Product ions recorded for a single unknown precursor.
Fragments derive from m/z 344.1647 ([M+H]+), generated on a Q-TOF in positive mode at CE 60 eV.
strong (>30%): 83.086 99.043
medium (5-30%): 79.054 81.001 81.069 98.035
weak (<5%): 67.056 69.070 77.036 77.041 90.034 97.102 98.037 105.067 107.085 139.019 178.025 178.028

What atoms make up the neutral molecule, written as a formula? C15H25N3O4S
Which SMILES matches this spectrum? CC(C)(C)C1CCC(C(=O)Nc2nc(CS(C)(=O)=O)no2)CC1
Library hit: 4-tert-butyl-N-[3-(methanesulfonylmethyl)-1,2,4-oxadiazol-5-yl]cyclohexane-1-carboxamide
